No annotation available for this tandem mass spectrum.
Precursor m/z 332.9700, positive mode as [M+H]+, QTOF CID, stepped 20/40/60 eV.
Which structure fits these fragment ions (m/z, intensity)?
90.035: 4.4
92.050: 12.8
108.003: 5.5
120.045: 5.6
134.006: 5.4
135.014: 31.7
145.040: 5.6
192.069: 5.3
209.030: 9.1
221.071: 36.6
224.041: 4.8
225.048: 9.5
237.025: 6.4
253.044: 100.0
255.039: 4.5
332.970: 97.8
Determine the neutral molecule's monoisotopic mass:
331.9619
Calculated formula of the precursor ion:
C14H10BrN2OS+
Base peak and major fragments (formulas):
253.044 C14H9N2OS+; 237.025 C14H7NOS+; 225.048 C13H9N2S+
Any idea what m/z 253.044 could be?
C14H9N2OS+
Which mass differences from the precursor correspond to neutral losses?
BrH (hydrogen bromide) to 253.044
What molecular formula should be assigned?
C14H9BrN2OS
What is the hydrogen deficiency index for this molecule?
11
What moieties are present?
benzene ring, thiophene, pyrimidine, aryl bromide
Report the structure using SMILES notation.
O=c1[nH]c(C=Cc2cc(Br)cs2)nc2ccccc12
